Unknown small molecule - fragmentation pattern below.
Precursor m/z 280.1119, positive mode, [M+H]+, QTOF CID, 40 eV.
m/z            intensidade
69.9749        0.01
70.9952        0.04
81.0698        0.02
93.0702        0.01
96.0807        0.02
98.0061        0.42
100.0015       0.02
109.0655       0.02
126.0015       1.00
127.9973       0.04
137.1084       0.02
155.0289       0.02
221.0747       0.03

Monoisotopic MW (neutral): 279.1041. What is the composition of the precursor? C13H18N3O2S+. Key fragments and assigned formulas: 221.0747 C11H13N2OS+; 126.0015 C5H4NOS+; 98.0061 C4H4NS+. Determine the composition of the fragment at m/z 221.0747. C11H13N2OS+. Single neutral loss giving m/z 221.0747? C2H5NO. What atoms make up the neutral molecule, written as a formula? C13H17N3O2S. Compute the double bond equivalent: 7. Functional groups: amide; lactam; piperidine. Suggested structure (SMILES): C(=O)(c1cc(C)sn1)N1CCC2NC(=O)CCC2C1.
